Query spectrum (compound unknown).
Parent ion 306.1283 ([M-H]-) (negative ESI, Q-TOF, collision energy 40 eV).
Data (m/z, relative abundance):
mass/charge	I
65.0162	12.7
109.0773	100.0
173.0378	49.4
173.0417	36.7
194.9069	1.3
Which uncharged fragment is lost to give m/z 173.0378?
C9H11N
Assigned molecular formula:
C15H21N3O2S
How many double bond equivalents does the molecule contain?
7
Functional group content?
aniline nitrogen; sulfonamide; benzene ring; imidazole
Give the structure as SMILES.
CC(C)n1cnc(S(=O)(=O)Nc2c(C)cccc2CC)c1
